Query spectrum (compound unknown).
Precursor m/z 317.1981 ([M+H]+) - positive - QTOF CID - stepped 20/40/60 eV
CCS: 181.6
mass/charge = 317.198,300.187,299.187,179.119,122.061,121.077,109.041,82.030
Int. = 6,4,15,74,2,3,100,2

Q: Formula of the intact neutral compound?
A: C17H24N4O2
Q: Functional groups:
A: amide; alcohol; pyridine; pyrazole
Q: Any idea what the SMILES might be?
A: CCC(CC)n1ncc(C(=O)NC(CO)c2ccccn2)c1C
